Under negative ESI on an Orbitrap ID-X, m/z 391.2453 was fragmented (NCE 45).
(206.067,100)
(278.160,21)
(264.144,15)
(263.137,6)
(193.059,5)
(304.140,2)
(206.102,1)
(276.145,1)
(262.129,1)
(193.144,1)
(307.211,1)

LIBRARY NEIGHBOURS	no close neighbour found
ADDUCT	[M-H]-
FORMULA	C19H32N6O3
PRECURSOR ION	C19H31N6O3-
SMILES	C(CNc1nc2c(c(=O)n(C)c(=O)n2C)n1CC(=O)NCCC(C)C)C(C)C
